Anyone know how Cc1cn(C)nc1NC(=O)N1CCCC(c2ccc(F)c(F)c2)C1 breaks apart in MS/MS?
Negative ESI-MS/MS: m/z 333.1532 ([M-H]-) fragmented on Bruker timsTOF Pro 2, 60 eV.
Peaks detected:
**Dominant** 95.0491,107.0300,110.0731,127.0362
**Intermediate** 113.0206,139.0366,153.0512,174.0727
